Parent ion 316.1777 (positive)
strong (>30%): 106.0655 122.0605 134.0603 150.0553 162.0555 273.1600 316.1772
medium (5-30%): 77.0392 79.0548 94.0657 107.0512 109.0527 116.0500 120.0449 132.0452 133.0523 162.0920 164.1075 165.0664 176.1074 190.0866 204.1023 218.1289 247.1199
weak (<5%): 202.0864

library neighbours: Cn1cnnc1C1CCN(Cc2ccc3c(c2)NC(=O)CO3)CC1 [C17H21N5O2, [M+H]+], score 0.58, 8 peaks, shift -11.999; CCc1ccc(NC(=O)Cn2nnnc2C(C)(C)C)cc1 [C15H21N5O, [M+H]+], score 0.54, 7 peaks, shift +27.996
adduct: [M+H]+
neutral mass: 315.1695
formula: C16H21N5O2
diagnostic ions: 77.0392 = phenyl
smiles: CCC1CN(C(=O)Cn2nnnc2C(C)C)c2ccccc2O1
instrument: Bruker timsTOF Pro 2
collision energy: stepped 20/40/60 eV
ccs: 178.4
